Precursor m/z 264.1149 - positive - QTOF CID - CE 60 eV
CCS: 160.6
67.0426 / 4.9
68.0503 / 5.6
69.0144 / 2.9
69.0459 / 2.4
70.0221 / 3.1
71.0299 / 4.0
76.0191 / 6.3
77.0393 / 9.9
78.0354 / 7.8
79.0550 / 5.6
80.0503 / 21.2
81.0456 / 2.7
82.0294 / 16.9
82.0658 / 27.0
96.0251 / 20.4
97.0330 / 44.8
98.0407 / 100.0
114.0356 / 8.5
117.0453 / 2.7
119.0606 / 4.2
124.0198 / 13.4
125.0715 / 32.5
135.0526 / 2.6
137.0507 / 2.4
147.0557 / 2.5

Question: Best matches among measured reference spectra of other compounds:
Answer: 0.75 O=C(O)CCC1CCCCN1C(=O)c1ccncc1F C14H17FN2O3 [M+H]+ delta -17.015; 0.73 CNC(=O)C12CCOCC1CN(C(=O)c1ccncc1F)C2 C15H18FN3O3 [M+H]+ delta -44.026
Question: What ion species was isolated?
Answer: [M+H]+
Question: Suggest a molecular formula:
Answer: C13H14FN3O2
Question: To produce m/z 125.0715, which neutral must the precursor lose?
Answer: C7H6FNO
Question: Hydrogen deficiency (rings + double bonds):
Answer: 8
Question: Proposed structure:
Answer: O=C1CC2CCC(CN1)N2C(=O)c1ccncc1F
Question: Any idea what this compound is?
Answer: 9-(3-fluoropyridine-4-carbonyl)-3,9-diazabicyclo[4.2.1]nonan-4-one
